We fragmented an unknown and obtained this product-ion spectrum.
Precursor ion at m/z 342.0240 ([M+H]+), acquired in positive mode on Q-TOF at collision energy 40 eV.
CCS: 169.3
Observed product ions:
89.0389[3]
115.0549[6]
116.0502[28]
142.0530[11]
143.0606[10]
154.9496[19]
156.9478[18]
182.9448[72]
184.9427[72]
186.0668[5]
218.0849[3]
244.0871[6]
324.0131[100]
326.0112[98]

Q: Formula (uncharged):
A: C16H12BrN3O
Q: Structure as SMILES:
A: c1(C(=O)Nc2ccn(-c3ccccc3)n2)ccccc1Br
